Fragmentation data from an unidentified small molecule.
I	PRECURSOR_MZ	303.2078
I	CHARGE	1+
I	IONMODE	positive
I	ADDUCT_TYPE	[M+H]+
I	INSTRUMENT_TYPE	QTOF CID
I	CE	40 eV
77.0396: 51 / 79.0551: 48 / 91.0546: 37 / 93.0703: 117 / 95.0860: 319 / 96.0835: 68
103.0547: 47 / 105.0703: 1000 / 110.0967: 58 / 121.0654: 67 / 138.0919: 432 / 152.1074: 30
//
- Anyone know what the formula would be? C18H26N2O2
- Which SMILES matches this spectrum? CC(NC(=O)C1(C2(O)CCN(C)CC2)CC1)c1ccccc1
